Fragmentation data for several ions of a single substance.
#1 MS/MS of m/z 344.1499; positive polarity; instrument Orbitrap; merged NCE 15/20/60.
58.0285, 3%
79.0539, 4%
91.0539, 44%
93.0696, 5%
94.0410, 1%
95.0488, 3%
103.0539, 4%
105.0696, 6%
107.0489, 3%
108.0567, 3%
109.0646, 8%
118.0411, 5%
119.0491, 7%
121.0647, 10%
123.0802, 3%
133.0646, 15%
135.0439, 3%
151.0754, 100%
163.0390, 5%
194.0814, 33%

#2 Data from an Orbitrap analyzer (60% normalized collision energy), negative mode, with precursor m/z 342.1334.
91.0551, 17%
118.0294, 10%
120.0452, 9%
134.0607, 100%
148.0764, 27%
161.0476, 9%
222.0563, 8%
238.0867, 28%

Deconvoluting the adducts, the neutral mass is 343.1426 from 344.1499 as [M+H]+, 343.1407 from 342.1334 as [M-H]-.
formula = C19H21NO5
fragments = from the [M+H]+ precursor, 194.0814 C10H12NO3+; 151.0754 C9H11O2+; 133.0646 C9H9O+; 121.0647 C8H9O+; 91.0539 C7H7+
smiles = COc1ccc(C(CO)N(C)C(=O)c2cc(C(=O)O)ccc2C)cc1
